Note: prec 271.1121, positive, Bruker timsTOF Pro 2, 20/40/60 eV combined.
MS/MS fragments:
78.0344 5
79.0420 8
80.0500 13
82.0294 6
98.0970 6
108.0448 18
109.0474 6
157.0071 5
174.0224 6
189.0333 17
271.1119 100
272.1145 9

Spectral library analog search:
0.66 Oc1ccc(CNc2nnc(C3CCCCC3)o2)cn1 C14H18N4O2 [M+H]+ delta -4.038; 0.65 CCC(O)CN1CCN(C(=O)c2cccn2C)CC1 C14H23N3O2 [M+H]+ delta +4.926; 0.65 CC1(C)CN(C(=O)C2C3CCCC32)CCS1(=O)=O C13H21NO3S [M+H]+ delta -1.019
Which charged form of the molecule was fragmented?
[M+H]+
Neutral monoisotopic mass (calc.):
270.1038
Provide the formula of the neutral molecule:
C12H18N2O3S
What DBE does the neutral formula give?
5
Functional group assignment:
methoxy; sulfonamide; pyridine; pyrrolidine
Output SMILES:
c1cc(OC)c(S(=O)(=O)N2CCCC2(C)C)cn1
